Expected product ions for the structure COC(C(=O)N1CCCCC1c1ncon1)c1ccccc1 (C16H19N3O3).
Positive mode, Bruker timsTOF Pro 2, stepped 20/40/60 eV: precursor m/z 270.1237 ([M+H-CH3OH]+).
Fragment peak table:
ProductMz	Intensity (%)	label
77.0385	7	C6H5+
84.0808	14	C5H10N+
91.0545	100	C7H7+
132.0448	13	C8H6NO+
137.0710	9	C7H9N2O+
200.1072	13	C13H14NO+
242.1288	9	C14H16N3O+
270.1236	13	C15H16N3O2+
